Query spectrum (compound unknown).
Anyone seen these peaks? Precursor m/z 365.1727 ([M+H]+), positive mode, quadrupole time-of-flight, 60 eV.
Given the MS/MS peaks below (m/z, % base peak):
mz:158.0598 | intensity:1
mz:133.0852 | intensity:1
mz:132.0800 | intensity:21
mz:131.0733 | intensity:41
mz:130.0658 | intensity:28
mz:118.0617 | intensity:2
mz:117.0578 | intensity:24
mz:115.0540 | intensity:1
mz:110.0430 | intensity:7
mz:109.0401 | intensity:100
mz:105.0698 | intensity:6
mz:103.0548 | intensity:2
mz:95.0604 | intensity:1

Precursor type [M+H]+; M(neutral) = 365.1727 - 1.0073 = 364.1654 Da.
Formula: C19H20N6O2, +1.8 ppm, RDBE 13 (one of 75 candidates at 10 ppm).
Explaining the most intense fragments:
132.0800 C9H10N+, loss of C10H11N5O2
131.0733 C9H9N+, loss of C10H12N5O2
130.0658 C9H8N+, loss of C10H13N5O2
117.0578 C8H7N+, loss of C11H14N5O2
109.0401 C5H5N2O+, loss of C14H16N4O
Substructure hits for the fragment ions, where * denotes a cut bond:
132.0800 *Cc1ccc2c(c1)CN(*)C2
131.0733 *Cc1ccc2c(c1)CN(*)C2
130.0658 *Cc1ccc2c(c1)CN(*)C2
117.0578 *c1ccc2c(c1)CN(*)C2
Candidate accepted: Cc1cc(C(=O)NCc2ccc3c(c2)CN(C(=O)c2cc(C)n[nH]2)C3)[nH]n1, C19H20N6O2.
